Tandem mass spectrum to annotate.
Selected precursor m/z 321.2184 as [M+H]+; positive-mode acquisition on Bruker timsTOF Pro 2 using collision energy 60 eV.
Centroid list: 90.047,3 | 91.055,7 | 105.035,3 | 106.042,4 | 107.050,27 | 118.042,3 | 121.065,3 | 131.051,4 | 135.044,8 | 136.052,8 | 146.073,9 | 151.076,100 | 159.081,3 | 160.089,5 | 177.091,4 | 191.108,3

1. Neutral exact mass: 320.2100
2. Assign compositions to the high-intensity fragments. 151.076 C9H11O2+, 146.073 C10H10O+, 107.050 C7H7O+
3. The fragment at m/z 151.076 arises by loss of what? C9H18N2O
4. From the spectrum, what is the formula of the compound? C18H28N2O3
5. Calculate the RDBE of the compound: 6
6. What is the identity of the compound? 2-amino-1-{2-[2-(3,4-dimethoxyphenyl)ethyl]piperidin-1-yl}propan-1-one
7. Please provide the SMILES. COc1ccc(CCC2CCCCN2C(=O)C(C)N)cc1OC
